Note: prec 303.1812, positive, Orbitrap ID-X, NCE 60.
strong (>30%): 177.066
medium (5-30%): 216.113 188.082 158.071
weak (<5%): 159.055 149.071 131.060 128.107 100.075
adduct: [M+H]+
formula: C16H22N4O2
smiles: Cc1ccn2cc(C(=O)NCCCN3CCOCC3)nc2c1
